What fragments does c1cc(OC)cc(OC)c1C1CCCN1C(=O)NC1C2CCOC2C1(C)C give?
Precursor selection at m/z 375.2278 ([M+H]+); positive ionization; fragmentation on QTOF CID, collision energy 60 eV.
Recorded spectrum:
68.0501:3  70.0658:100  91.0544:3  105.0705:2  116.0617:2  121.0651:8  137.0594:2  145.0640:3  159.0825:2  160.0889:5  161.0604:8  176.0855:9  191.1079:6
